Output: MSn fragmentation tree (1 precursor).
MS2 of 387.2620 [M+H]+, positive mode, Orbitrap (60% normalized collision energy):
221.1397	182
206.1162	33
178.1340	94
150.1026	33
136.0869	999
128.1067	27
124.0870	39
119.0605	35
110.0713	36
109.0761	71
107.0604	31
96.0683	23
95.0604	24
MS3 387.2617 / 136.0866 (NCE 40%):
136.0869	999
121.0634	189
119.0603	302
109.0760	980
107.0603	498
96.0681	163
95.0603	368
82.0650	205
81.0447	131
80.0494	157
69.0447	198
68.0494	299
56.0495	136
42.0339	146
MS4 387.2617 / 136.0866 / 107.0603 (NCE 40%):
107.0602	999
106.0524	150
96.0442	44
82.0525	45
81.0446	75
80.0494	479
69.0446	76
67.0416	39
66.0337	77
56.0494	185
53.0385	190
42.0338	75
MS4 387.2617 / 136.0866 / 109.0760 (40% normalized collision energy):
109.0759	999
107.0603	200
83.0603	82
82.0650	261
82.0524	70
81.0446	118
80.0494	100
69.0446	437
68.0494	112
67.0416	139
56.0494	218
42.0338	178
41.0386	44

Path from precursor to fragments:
C19H31N8O+, minus C12H21N5O gives C7H10N3+, minus CH3N gives C6H7N2+
C19H31N8O+, minus C12H21N5O gives C7H10N3+, minus CHN gives C6H9N2+
{"formula": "C19H30N8O", "smiles": "Cc1cc(N2CCCC(NC(=O)N(C)Cc3cnc(N(C)C)nc3)C2)n(C)n1"}
